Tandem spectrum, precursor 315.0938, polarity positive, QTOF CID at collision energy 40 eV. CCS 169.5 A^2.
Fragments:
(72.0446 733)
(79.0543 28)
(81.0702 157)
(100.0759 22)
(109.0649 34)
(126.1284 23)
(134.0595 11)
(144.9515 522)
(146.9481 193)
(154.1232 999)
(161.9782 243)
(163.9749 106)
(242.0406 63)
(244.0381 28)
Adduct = [M+H]+
Neutral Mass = 314.0856
Formula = C14H19ClN2O2S
Rdbe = 6
Groups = amide, thiophene, aryl chloride
Smiles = CN(C)C(=O)C1CCCC(NC(=O)c2sccc2Cl)C1
Name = 3-chloro-N-[3-(dimethylcarbamoyl)cyclohexyl]thiophene-2-carboxamide
